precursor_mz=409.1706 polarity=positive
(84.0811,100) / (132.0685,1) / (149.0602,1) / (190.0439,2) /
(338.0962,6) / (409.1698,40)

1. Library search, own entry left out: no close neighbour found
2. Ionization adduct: [M+H]+
3. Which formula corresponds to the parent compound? C22H24N4O2S
4. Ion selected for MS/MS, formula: C22H25N4O2S+
5. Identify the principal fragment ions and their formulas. 338.0962 C18H16N3O2S+; 84.0811 C5H10N+
6. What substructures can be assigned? tertiary amine, thioether, benzene ring, pyrrolidine
7. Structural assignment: c1cccc(-n2c(CN3CCCC3)nnc2SCC2COc3ccccc3O2)c1
8. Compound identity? 3-{[(2,3-dihydro-1,4-benzodioxin-2-yl)methyl]sulfanyl}-4-phenyl-5-[(pyrrolidin-1-yl)methyl]-4H-1,2,4-triazole
9. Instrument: Bruker timsTOF Pro 2
10. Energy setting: 20/40/60 eV combined
11. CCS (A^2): 193.3
